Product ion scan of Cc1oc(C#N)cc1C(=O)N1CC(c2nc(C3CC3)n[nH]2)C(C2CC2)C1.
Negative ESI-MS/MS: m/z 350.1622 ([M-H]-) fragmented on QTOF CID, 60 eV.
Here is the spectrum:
Peak m/z:
77.0407; 89.9980; 91.0294; 117.0464; 121.0646; 134.0733; 157.0422; 158.0714; 174.1036; 185.0822; 186.0904; 187.1122; 188.1188; 215.1310; 217.1458
Int.:
2; 21; 4; 3; 22; 11; 2; 7; 100; 12; 12; 4; 6; 15; 71
Ion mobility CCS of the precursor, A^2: 200.2
